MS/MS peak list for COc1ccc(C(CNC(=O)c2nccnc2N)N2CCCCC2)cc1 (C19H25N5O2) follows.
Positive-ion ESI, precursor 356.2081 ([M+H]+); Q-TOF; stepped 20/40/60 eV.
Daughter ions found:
peaks <- data.frame(mz = c(86.0969, 94.0406, 121.0654, 122.0353, 133.0651, 150.0916, 228.1143, 253.1091, 271.1197, 356.2089),
  intensity = c(4, 25, 71, 7, 2, 3, 3, 5, 100, 5))
